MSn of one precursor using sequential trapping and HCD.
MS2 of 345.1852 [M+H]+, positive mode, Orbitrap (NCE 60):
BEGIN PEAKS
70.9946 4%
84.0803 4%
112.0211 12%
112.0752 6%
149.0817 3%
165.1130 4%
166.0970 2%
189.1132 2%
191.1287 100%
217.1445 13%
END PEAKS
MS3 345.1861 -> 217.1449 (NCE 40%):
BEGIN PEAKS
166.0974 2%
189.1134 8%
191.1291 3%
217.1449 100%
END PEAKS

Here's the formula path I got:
C17H25N6S+ -(C5H8N2S)-> C12H17N4+
Assigned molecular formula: C17H24N6S
Connectivity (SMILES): c1(CN2CCN(c3nccc(N4CCCC4)n3)CC2)csc(C)n1
